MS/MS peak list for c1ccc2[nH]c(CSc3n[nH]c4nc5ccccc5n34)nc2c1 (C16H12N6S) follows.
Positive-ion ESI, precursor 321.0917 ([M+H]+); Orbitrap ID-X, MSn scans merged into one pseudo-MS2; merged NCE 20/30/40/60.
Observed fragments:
51.0229	14
77.0385	18
90.0337	9
95.0490	20
104.0493	26
105.0446	13
131.0602	100
132.0555	16
159.0664	42
163.0324	8
191.0385	11
321.0916	26
